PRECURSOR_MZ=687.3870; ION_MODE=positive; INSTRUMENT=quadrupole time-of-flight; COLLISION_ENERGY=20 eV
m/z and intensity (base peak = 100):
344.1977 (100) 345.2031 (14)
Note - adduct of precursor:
[2M+H]+
Elemental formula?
C19H25N3O3
Determine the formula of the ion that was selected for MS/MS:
C38H51N6O6+
